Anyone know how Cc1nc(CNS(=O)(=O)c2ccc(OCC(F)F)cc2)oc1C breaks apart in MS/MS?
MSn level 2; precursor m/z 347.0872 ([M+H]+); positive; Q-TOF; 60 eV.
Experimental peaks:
110.061 [100], 83.030 [16], 92.027 [13], 109.046 [12], 111.025 [8], 69.035 [4], 82.066 [4], 109.029 [2], 77.040 [2], 98.061 [2]
CCS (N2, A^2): 182.2
